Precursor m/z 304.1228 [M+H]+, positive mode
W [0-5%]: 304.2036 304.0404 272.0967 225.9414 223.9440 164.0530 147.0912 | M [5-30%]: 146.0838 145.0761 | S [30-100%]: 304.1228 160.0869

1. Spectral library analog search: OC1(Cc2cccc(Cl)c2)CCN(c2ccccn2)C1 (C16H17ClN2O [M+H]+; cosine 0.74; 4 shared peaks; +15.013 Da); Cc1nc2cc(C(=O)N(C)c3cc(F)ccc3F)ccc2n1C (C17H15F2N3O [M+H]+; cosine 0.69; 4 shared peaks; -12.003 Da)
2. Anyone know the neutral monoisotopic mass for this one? 303.1154
3. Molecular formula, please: C14H17N5OS
4. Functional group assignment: methoxy, aniline nitrogen, benzene ring
5. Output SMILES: COCCc1nnc2sc(-c3ccc(N(C)C)cc3)nn12
6. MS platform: Orbitrap ID-X
7. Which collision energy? NCE 20
